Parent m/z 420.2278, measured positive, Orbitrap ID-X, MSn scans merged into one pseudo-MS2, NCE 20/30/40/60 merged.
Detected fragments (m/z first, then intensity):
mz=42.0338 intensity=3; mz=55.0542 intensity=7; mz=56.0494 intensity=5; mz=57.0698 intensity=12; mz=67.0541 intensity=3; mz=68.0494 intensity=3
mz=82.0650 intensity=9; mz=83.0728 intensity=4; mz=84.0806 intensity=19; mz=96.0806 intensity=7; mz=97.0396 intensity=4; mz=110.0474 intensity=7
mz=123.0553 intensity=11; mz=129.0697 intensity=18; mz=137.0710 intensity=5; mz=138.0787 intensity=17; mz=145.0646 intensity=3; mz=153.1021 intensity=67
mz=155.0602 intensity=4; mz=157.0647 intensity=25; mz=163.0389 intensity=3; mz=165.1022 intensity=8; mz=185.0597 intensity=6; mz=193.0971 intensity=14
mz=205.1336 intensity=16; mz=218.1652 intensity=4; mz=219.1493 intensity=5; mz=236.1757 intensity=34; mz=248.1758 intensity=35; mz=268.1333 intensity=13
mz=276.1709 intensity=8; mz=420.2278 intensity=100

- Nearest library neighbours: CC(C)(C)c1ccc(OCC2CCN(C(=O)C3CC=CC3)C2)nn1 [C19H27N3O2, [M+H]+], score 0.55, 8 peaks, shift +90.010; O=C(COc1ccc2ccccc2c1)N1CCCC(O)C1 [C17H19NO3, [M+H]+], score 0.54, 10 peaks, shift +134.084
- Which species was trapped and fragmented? [M+H]+
- What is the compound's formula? C25H29N3O3
- Which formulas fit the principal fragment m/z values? 248.1758 C14H22N3O+, 236.1757 C13H22N3O+, 205.1336 C12H17N2O+, 157.0647 C11H9O+, 153.1021 C8H13N2O+, 138.0787 C7H10N2O+, 129.0697 C10H9+, 84.0806 C5H10N+
- Which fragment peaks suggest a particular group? 84.0806 = tetrahydropyridinium (piperidine type), 57.0698 = butyl cation
- Propose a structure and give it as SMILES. CC(C)(C)c1ccc(=O)n(C2CCN(C(=O)COc3ccc4ccccc4c3)CC2)n1
